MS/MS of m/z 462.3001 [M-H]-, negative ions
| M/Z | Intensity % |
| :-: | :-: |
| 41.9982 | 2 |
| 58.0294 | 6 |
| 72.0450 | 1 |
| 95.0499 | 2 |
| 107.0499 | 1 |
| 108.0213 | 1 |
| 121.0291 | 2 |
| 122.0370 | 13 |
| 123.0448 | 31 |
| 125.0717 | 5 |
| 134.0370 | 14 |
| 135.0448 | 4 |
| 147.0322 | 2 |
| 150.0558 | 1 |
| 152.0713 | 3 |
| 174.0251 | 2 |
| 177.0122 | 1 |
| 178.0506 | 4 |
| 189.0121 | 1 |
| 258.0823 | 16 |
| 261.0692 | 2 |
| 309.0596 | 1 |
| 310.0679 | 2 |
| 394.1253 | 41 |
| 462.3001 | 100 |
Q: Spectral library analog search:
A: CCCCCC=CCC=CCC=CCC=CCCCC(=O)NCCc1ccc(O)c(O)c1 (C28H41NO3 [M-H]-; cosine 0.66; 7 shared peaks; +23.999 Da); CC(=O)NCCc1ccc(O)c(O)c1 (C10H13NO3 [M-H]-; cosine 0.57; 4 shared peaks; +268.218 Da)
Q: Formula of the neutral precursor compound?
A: C30H41NO3
Q: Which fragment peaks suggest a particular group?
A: 41.9982 = cyanate
Q: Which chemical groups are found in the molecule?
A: amide; phenol; benzene ring
Q: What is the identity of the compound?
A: dopamine-C22:6
Q: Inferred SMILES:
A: CCC=CCC=CCC=CCC=CCC=CCC=CCCC(=O)NCCc1ccc(O)c(O)c1
Q: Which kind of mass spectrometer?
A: Orbitrap ID-X
Q: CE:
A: NCE 20/45/60 merged
